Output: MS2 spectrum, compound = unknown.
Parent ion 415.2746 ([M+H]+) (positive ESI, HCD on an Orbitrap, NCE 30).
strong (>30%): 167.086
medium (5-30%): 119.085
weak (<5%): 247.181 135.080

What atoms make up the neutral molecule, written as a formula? C28H34N2O. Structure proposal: c1ccccc1CCCN1CCN(CCOC(c2ccccc2)c2ccccc2)CC1.
